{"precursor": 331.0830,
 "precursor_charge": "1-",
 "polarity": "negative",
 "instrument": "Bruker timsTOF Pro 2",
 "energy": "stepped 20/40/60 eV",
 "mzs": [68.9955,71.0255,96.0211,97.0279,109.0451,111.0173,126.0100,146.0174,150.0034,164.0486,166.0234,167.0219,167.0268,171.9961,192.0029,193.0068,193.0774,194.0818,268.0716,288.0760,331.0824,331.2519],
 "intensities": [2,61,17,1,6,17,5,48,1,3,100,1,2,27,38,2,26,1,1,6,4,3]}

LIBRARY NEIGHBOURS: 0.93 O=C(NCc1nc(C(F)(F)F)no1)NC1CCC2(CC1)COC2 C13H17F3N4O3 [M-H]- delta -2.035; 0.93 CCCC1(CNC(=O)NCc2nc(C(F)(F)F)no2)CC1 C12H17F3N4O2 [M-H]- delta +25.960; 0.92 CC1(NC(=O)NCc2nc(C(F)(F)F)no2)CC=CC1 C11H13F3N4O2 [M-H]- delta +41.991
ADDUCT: [M-H]-
FORMULA: C13H12F4N4O2
FRAGMENTS: 192.0029 C5HF3N3O2-; 171.9961 C5F2N3O2-; 166.0234 C4H3F3N3O-; 146.0174 C4H2F2N3O-; 71.0255 C2H3N2O-
SMILES: O=C(NCCc1ccc(F)cc1)NCc1nc(C(F)(F)F)no1
NAME: 1-[2-(4-fluorophenyl)ethyl]-3-{[3-(trifluoromethyl)-1,2,4-oxadiazol-5-yl]methyl}urea
